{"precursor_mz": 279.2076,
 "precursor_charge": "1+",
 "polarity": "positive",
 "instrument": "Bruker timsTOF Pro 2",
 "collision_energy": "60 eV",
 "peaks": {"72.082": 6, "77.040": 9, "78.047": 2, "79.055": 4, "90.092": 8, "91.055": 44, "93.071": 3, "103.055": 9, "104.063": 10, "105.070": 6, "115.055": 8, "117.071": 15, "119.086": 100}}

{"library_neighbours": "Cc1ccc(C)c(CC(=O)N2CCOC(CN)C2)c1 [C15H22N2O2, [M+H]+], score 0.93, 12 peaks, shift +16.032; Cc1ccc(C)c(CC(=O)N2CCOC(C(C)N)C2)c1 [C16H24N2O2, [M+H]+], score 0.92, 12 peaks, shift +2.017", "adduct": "[M+H]+", "formula": "C16H26N2O2", "diagnostic_ions": "91.055 = benzyl/tropylium, 77.040 = phenyl", "name": "1-[1-(2,4-dimethylphenyl)propan-2-yl]-3-ethyl-3-(2-hydroxyethyl)urea", "smiles": "CCN(CCO)C(=O)NC(C)Cc1ccc(C)cc1C"}
